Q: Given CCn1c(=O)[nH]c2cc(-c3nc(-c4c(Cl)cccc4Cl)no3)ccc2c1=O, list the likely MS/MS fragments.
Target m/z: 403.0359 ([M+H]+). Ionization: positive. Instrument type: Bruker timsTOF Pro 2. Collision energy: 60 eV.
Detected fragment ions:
78.0339	6
90.0343	26
105.0452	100
106.0292	38
118.0294	98
133.0401	92	C7H5N2O+
133.0765	3	C8H9N2+
134.0254	3
143.0240	2	C8H3N2O+
145.0172	17
161.0351	86	C8H5N2O2+
161.0717	65	C9H9N2O+
174.0437	2
189.0304	5
189.0668	37	C10H9N2O2+
217.0618	15
217.0718	4	C10H9N4O2+
